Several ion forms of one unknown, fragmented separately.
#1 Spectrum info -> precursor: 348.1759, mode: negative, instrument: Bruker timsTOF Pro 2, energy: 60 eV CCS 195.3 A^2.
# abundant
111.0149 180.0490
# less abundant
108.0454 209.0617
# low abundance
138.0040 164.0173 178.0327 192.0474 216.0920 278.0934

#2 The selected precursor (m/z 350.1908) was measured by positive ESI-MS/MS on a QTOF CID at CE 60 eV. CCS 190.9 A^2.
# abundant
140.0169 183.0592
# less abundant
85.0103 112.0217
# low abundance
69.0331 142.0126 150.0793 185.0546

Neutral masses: 349.1832 from 348.1759 as [M-H]-; 349.1835 from 350.1908 as [M+H]+.
{"formula": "C18H27N3O2S", "fragments": "from the [M-H]- precursor, 180.0490 C9H10NOS-; 178.0327 C9H8NOS-; 164.0173 C8H6NOS-; 111.0149 C5H5NS-; 108.0454 C6H6NO-", "smiles": "Cc1cc(NC(=O)C2CC2)sc1C(=O)NCCN(C(C)C)C1CC1"}
